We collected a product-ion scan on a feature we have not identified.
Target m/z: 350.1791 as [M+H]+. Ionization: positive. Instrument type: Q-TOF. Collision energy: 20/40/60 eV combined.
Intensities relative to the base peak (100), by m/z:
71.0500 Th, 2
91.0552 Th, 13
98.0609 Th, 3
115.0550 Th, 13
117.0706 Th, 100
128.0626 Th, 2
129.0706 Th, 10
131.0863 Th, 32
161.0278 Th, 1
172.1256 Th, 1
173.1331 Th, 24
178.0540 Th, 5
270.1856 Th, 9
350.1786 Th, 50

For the [M+H]+ case the neutral comes to 350.1791 - 1.0073 = 349.1718 Da.
Mass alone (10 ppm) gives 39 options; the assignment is C19H27NO3S, error +1.9 ppm, RDBE 7.
Consistent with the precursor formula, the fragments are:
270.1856 C18H24NO+, loss of CH4O2S
173.1331 C13H17+, loss of C6H11NO3S
131.0863 C10H11+, loss of C9H17NO3S
129.0706 C10H9+, loss of C9H19NO3S
117.0706 C9H9+, loss of C10H19NO3S
115.0550 C9H7+, loss of C10H21NO3S
91.0552 C7H7+, loss of C12H21NO3S; benzyl/tropylium
Bond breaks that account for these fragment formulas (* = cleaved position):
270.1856 *C1(C(=O)NCC2CC(C(C)C)c3ccccc32)CCC1
173.1331 *CC1CC(C(C)C)c2ccccc21
129.0706 *CC1CC(*)c2ccccc21
117.0706 *C1CC(*)c2ccccc21
Compound: 1-methanesulfonyl-N-{[(1R,3S)-3-(propan-2-yl)-2,3-dihydro-1H-inden-1-yl]methyl}cyclobutane-1-carboxamide. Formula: C19H27NO3S. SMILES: CC(C)C1CC(CNC(=O)C2(S(C)(=O)=O)CCC2)c2ccccc21.
